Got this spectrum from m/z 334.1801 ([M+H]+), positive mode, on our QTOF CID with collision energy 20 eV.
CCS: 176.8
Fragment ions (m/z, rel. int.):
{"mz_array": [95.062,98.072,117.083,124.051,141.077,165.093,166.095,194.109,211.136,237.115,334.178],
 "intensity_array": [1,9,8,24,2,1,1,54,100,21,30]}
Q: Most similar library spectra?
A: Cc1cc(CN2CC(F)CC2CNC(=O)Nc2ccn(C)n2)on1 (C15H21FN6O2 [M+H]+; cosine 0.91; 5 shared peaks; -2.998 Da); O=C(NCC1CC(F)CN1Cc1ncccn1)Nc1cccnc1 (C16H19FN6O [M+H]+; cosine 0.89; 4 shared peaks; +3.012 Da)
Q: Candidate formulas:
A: C17H23F4NO (+3.7 ppm), C11H26ClF2N5O2 (-4.5 ppm), C15H20FN7O (+4.5 ppm), C18H19N7 (+7.9 ppm), C10H23N9O2S (+9.8 ppm); 32 CHNOPSFCl formulas within 10 ppm
Q: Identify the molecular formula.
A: C15H20FN7O
Q: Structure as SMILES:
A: n1c(NC(=O)NCC2CC(F)CN2Cc2cncnc2)ccn1C
